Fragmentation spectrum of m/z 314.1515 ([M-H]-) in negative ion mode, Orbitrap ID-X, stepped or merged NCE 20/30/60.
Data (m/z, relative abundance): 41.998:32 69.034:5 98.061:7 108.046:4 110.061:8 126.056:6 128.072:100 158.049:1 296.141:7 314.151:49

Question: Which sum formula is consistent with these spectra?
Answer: C17H21N3O3
Question: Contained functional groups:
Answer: amide; methoxy; aniline nitrogen; benzene ring; pyridine
Question: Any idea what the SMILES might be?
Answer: COc1ccc2ccc(NCC3(C(N)=O)CCOCC3)nc2c1
